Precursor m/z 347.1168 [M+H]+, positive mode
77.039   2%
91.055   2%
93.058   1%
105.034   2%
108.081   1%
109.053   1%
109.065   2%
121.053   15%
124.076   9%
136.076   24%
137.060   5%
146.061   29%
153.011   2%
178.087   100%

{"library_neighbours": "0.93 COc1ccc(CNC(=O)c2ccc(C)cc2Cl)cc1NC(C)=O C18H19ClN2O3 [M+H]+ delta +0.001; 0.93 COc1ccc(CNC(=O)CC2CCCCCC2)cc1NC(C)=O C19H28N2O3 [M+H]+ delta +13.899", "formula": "C18H19ClN2O3", "precursor_ion": "C18H20ClN2O3+", "diagnostic_ions": "91.055 = benzyl/tropylium, 77.039 = phenyl", "groups": "amide; methoxy; benzene ring; aryl chloride", "smiles": "COc1ccc(CNC(=O)c2cccc(Cl)c2C)cc1NC(C)=O", "instrument": "Bruker timsTOF Pro 2", "collision_energy": "40 eV", "ccs": "182.2"}
